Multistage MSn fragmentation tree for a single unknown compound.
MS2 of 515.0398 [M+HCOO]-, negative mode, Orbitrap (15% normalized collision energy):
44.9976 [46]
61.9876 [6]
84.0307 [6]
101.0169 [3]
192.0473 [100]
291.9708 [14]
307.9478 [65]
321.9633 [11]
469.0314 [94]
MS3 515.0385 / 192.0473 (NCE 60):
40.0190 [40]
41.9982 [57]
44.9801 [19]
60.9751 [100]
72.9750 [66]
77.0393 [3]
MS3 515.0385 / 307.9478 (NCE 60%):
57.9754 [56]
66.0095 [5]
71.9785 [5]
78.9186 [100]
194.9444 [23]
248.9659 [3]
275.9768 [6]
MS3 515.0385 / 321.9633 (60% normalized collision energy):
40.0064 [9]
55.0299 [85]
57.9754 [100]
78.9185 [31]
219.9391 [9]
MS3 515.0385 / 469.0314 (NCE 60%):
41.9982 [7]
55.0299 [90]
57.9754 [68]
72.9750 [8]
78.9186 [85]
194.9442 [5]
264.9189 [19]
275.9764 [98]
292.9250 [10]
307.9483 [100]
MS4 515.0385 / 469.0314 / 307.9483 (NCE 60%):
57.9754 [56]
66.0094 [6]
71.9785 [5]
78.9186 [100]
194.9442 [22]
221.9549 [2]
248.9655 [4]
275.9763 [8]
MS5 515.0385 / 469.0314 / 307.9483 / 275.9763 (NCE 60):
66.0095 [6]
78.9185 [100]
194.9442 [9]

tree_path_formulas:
C22H20BrN4O4S-, minus CH2O2 gives C21H18BrN4O2S-, minus C10H11NO gives C11H7BrN3OS-, minus S gives C11H7BrN3O-
formula	C21H19BrN4O2S
name	2-{[5-(5-bromo-1-benzofuran-2-yl)-4-methyl-4H-1,2,4-triazol-3-yl]sulfanyl}-N-(1-phenylethyl)acetamide
smiles	CC(NC(=O)CSc1nnc(-c2cc3cc(Br)ccc3o2)n1C)c1ccccc1
